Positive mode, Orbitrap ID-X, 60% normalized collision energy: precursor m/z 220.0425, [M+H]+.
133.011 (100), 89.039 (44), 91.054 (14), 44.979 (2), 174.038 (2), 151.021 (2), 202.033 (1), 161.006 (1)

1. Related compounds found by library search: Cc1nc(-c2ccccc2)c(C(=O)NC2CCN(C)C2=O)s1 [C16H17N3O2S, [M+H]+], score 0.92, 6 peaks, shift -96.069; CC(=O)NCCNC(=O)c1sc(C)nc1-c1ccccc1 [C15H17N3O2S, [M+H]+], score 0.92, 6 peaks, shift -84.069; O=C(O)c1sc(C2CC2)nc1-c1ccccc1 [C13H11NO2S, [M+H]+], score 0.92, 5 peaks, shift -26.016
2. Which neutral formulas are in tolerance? C11H9NO2S (-0.8 ppm), C5H8F3NO5 (-1.1 ppm), C9H3F2N5 (-2.0 ppm), C8H7F2NO4 (+4.2 ppm), C5H12Cl2FN3O (+4.9 ppm); 6 CHNOPSFCl formulas within 5 ppm
3. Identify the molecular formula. C11H9NO2S
4. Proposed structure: c1(C)nc(-c2ccccc2)c(C(=O)O)s1
5. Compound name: 2-methyl-4-phenyl-1,3-thiazole-5-carboxylic Acid
